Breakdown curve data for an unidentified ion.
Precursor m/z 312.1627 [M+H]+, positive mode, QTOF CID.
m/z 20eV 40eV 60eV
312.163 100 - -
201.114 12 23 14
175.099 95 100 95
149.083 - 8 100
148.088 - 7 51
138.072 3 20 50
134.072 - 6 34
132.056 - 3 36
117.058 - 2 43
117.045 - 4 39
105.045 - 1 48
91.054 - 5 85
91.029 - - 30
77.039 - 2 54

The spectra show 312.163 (C17H19FN5+) as the strongest signal at low energy, with 149.083 (C7H9N4+) taking its place at high energy.
1. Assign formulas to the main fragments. 201.114 C11H13N4+; 175.099 C9H11N4+; 149.083 C7H9N4+; 148.088 C8H10N3+; 138.072 C8H9FN+; 134.072 C7H8N3+; 132.056 C7H6N3+; 117.045 C7H5N2+
2. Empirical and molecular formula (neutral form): C17H18FN5
3. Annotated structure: n1nc(N2CCN(c3ccccc3F)CC2)c(C#N)c(C)c1C
